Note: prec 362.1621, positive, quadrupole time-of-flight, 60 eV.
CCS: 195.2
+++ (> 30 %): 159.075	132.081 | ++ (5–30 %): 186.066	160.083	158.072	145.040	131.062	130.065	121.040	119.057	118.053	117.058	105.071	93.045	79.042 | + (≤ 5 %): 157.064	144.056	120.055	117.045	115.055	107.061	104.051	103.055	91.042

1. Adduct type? [M+H]+
2. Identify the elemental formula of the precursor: C20H20N5O2+
3. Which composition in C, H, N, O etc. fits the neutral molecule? C20H19N5O2
4. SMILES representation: Cc1c(C(=O)N2CCc3ccccc3C2C(N)=O)cnn1-c1ccncc1
